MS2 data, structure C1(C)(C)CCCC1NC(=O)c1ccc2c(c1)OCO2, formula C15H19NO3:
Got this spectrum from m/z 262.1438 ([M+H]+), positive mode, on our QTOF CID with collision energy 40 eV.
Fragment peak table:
above 30% of base peak at m/z 149.0241,93.0344,123.0451,95.0502,166.0509.
5-30% at m/z 121.0295,77.0399,97.1020.
